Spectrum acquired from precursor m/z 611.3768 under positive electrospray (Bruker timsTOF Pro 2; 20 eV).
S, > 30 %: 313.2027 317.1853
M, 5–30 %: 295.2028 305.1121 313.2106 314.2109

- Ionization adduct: [2M+Na]+
- Predicted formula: C16H26N2O3
- Precursor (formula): C32H52N4NaO6+
